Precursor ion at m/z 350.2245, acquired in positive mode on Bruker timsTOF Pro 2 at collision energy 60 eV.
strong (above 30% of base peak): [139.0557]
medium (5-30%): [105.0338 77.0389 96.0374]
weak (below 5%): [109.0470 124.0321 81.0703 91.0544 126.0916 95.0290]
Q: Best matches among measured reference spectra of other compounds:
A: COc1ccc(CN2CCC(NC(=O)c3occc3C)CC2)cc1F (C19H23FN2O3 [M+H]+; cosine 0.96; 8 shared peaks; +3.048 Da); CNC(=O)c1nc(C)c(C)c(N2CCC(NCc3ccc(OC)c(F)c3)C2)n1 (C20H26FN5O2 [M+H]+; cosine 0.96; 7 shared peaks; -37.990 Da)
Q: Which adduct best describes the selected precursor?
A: [M+H]+
Q: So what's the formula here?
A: C19H28FN3O2
Q: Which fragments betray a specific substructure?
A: 91.0544 = benzyl/tropylium, 77.0389 = phenyl
Q: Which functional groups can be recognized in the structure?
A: amide, methoxy, primary amine, tertiary amine, benzene ring, piperazine, aryl fluoride
Q: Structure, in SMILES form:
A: COc1ccc(CN2CCN(C(=O)C3CCCC(N)C3)CC2)cc1F
Q: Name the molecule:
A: 3-{4-[(3-fluoro-4-methoxyphenyl)methyl]piperazine-1-carbonyl}cyclohexan-1-amine
